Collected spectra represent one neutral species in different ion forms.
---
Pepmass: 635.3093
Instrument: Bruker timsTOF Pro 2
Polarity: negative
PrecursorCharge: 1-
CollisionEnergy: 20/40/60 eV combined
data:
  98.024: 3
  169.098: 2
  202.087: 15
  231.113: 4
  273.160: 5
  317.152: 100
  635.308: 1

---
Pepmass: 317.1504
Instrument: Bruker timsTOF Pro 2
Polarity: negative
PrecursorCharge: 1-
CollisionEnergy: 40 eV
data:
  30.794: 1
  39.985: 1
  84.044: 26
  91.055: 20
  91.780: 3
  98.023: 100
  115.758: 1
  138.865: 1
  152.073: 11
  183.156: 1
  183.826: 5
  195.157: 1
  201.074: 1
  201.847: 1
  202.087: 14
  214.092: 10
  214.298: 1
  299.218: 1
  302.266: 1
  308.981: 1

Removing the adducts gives 318.1583 from 635.3093 as [2M-H]-; 318.1577 from 317.1504 as [M-H]-.
FORMULA	C17H22N2O4
FRAGMENTS	from the [2M-H]- precursor, 317.152 C17H21N2O4-, 273.160 C16H21N2O2-, 231.113 C13H15N2O2-, 202.087 C12H12NO2-
NAME	3-(2-{[5-oxo-1-(propan-2-yl)pyrrolidin-3-yl]formamido}ethyl)benzoic acid
SMILES	CC(C)N1CC(C(=O)NCCc2cccc(C(=O)O)c2)CC1=O
